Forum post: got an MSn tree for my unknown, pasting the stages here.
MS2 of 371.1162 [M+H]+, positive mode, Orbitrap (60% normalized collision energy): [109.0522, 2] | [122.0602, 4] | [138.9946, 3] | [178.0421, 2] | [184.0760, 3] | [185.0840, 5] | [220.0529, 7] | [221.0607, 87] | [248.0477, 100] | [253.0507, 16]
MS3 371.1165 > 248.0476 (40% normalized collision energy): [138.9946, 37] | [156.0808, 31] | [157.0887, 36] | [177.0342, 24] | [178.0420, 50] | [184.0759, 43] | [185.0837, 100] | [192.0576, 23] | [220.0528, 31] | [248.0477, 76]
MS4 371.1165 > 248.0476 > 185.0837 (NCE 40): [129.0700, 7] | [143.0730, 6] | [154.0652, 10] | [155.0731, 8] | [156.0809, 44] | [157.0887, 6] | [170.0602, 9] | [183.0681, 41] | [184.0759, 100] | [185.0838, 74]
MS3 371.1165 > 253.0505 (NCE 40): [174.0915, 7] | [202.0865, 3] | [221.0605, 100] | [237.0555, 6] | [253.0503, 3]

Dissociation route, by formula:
C20H20ClN2O3+ -(C7H9NO)-> C13H11ClNO2+ -(CClO)-> C12H11NO+
1. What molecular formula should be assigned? C20H19ClN2O3
2. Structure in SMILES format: c1(Cl)cc(C(=O)Nc2ccc(OC)cc2)ccc1NC1=C(C)C(=O)CC1
